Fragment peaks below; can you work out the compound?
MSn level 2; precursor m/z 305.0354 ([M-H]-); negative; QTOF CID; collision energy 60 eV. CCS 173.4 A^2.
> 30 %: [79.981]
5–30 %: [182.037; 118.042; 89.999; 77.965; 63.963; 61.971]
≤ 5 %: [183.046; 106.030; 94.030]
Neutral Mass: 306.0423
Precursor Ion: C12H9N4O4S-
Fragments: 118.042 C6H4N3-; 79.981 H2NO2S-; 61.971 NOS-
Formula: C12H10N4O4S
Rdbe: 10
Groups: sulfonamide, pyridine, furan
Smiles: Cc1oc(-c2nc(-c3ccncc3)no2)cc1S(N)(=O)=O
